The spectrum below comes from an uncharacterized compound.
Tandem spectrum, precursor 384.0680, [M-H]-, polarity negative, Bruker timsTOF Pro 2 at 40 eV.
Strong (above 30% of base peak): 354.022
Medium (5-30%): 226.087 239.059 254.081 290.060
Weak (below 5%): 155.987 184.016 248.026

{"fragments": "354.022 C15H13ClNO5S-, 184.016 C8H7ClNO2-", "formula": "C17H20ClNO5S", "rdbe": "8", "smiles": "COc1cc(NS(=O)(=O)c2ccc(OC)c(C)c2C)c(OC)cc1Cl"}
